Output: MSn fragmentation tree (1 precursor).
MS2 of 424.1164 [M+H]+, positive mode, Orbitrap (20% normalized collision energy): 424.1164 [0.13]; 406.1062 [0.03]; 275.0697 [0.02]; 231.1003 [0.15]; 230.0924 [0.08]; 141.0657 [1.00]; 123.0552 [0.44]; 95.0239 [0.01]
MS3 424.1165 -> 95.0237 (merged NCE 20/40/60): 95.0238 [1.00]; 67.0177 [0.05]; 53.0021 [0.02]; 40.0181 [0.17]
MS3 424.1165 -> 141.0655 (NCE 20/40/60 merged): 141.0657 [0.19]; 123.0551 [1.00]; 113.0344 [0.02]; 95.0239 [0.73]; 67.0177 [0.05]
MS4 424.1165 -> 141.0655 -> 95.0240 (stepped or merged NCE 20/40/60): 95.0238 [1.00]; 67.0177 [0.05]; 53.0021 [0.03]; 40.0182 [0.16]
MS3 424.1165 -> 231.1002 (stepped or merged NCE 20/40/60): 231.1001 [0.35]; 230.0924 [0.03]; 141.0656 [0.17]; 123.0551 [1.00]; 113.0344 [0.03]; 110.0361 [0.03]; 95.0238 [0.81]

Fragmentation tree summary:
C21H19ClN5O3+ -(C17H16ClN3O2)-> C4H3N2O+
Formula	C21H18ClN5O3
Smiles	n1nc(COc2ccc(NC(=O)c3ccn(CC)n3)cc2)oc1-c1ccc(Cl)cc1
Name	N-(4-{[5-(4-CHLOROPHENYL)-1,3,4-OXADIAZOL-2-YL]METHOXY}PHENYL)-1-ETHYL-1H-PYRAZOLE-3-CARBOXAMIDE
